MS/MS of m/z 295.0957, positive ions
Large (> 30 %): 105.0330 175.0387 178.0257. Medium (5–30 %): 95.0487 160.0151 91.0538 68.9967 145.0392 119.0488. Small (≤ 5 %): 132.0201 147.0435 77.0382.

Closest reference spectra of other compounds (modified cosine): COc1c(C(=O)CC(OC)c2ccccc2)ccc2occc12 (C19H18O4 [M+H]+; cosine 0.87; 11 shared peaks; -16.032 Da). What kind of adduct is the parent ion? [M+H]+. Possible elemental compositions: C13H15ClN4O2 (+0.2 ppm), C18H14O4 (-2.7 ppm), C7H16F2N2O8 (+3.2 ppm); 24 CHNOPSFCl formulas within 5 ppm. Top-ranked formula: C18H14O4. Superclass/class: Phenylpropanoids and polyketides > Linear 1,3-diarylpropanoids. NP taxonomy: Shikimates and Phenylpropanoids > Flavonoids > Chalcones. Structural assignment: COc1c(C(=O)CC(=O)c2ccccc2)ccc2occc12. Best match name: Pongamol. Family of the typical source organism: Fabaceae. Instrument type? Orbitrap ID-X. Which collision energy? NCE 60.
